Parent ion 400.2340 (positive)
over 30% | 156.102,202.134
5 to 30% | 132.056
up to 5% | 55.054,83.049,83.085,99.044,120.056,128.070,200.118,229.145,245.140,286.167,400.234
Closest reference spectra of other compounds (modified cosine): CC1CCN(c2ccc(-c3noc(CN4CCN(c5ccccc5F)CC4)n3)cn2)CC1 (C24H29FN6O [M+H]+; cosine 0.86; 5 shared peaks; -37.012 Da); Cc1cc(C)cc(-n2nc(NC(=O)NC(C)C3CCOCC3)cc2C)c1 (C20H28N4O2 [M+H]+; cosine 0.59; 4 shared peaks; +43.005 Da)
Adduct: [M+H]+
Proposed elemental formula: C21H29N5O3
Assign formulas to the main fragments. 156.102 C8H14NO2+; 132.056 C7H6N3+; 55.054 C4H7+
What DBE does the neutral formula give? 10
SMILES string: C1CCN(c2ccc(-c3noc(CN4CCC5(CC4)OCCO5)n3)cn2)CC1C
What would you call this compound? 8-({3-[6-(3-methylpiperidin-1-yl)pyridin-3-yl]-1,2,4-oxadiazol-5-yl}methyl)-1,4-dioxa-8-azaspiro[4.5]decane
MS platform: Orbitrap ID-X
Energy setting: NCE 45%
